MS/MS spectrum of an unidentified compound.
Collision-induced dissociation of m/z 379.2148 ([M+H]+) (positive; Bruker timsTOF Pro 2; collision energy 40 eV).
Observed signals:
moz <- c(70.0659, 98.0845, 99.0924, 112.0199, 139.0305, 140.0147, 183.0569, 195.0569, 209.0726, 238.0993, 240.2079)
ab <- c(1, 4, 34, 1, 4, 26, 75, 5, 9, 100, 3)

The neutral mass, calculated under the [M+H]+ assumption, is 379.2148 - 1.0073 = 378.2075 Da.
Taking C19H27FN4O3 from the 50 candidates at 10 ppm (+2.1 ppm error, RDBE 8).
Proposed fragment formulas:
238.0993 C11H13FN3O2+, loss of C8H15NO
209.0726 C10H10FN2O2+, loss of C9H18N2O
195.0569 C9H8FN2O2+, loss of C10H20N2O
183.0569 C8H8FN2O2+, loss of C11H20N2O
140.0147 C6H3FNO2+, loss of C13H25N3O
99.0924 C5H11N2+, loss of C14H17FN2O3
98.0845 C5H10N2+, loss of C14H18FN2O3
It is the C19H27FN4O3 compound drawn as CC1CCC(NC(=O)CN2CCN(C(=O)c3cc(F)c[nH]c3=O)CC2)CC1.
Because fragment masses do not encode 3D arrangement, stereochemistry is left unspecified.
